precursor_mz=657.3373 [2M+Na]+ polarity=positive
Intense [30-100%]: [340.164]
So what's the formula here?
C17H23N3O3
What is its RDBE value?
8
Instrument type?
Bruker timsTOF Pro 2
CE:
20 eV
Collision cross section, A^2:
267.5
